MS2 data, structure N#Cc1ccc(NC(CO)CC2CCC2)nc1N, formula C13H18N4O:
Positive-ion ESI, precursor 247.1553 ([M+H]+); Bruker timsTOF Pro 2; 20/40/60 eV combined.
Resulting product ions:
**over 30%** 118.040 [C6H4N3+]; 135.067 [C6H7N4+]; 247.156 [C13H19N4O+]
**5 to 30%** 91.029 [C5H3N2+]; 95.086 [C7H11+]; 147.067 [C7H7N4+]; 229.145 [C13H17N4+]
**up to 5%** 67.054 [C5H7+]; 93.070 [C7H9+]
